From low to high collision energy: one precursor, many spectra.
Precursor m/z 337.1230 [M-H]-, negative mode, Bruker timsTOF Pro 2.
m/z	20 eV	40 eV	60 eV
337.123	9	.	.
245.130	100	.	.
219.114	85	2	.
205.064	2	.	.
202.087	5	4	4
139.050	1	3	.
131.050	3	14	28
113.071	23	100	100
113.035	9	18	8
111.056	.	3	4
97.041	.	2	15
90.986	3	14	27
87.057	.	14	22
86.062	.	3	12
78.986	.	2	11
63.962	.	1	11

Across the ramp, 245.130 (C14H17N2O2-) is the base peak at the low end and 113.071 (C5H9N2O-) at the high end.
What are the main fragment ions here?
245.130 C14H17N2O2-, 219.114 C12H15N2O2-, 131.050 C9H7O-, 113.071 C5H9N2O-, 113.035 C4H5N2O2-, 97.041 C4H5N2O-, 90.986 C2H3O2S-, 87.057 C3H7N2O-
Candidate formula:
C16H22N2O4S
Structure, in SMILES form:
Cc1ccc(CC(=O)NC(C)C(=O)N2CCS(=O)(=O)CC2)cc1
